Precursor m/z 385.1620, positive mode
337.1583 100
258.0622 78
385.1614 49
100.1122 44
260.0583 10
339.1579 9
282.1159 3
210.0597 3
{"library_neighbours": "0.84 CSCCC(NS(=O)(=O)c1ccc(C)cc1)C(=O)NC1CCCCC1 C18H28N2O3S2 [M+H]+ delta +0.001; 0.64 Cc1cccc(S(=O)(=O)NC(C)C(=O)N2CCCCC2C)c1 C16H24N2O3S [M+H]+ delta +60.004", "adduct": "[M+H]+", "formula": "C18H28N2O3S2", "groups": "amide, sulfonamide, thioether, benzene ring, piperidine", "smiles": "CSCCC(NS(=O)(=O)c1ccc(C)cc1)C(=O)N1CCC(C)CC1", "instrument": "Bruker timsTOF Pro 2", "collision_energy": "20 eV", "ccs": "188.6"}
